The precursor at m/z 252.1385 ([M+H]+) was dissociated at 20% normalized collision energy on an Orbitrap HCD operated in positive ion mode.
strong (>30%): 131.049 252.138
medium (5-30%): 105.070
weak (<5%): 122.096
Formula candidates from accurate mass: C9H19ClFN5 (-0.3 ppm), C17H17NO (+0.8 ppm), C9H21N3O3S (+3.4 ppm), C14H18FNO2 (-3.7 ppm); 5 CHNOPSFCl formulas within 5 ppm
What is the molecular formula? C17H17NO
Major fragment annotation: 131.049 C9H7O+; 105.070 C8H9+
Deduced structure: O=C(C=Cc1ccccc1)NCCc1ccccc1
Which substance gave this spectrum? N-Phenethylcinnamamide
